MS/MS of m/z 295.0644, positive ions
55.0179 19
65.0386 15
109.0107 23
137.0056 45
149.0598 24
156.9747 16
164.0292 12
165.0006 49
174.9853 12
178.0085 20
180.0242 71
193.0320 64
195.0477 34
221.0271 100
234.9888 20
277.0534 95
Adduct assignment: [M+H]+. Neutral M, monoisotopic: 294.0562. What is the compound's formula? C14H14O5S. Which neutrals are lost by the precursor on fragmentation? H2O (water) to 277.0534. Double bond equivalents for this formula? 8. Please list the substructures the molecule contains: carboxylic acid, ketone, methoxy, benzene ring, thiophene. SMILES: COc1cc2cc(C(=O)CCC(=O)O)sc2cc1OC. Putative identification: MSA-2. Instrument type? Orbitrap ID-X, MSn scans merged into one pseudo-MS2. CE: stepped or merged NCE 15/20/40/60.
